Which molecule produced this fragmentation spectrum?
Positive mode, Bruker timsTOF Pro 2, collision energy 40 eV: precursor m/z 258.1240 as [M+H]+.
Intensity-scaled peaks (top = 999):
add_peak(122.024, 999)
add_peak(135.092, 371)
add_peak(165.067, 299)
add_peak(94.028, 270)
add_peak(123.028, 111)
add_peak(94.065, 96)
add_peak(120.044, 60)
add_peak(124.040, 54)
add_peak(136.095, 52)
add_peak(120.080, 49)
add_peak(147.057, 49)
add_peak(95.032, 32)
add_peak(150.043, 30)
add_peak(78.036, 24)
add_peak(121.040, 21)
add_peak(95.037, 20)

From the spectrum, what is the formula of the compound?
C14H15N3O2
Proposed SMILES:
CC1c2cccn2CCN1C(=O)c1ccc(O)nc1
